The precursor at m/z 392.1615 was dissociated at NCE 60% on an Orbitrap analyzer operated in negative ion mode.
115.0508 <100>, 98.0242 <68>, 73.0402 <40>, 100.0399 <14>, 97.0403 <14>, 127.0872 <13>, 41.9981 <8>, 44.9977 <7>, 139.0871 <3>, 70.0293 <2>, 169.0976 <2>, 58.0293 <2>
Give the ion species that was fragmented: [M+HCOO]-. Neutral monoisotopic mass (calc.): 347.1645. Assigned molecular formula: C18H22FN3O3. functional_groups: amide, alcohol, benzene ring, indole, pyrrolidine, aryl fluoride. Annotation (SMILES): CC(=O)NC(Cc1c[nH]c2cc(F)ccc12)C(=O)N1CCC(CO)C1.
